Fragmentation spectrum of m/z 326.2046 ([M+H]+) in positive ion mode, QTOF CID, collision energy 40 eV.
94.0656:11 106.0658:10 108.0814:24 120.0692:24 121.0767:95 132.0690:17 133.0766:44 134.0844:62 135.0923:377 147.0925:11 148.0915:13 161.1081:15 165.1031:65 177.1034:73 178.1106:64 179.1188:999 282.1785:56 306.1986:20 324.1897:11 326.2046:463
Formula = C17H25F2N3O
Smiles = FC1(F)CCCCCC1NCc1ccc(N2CCOCC2)nc1
Name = 2,2-difluoro-N-{[6-(morpholin-4-yl)pyridin-3-yl]methyl}cycloheptan-1-amine
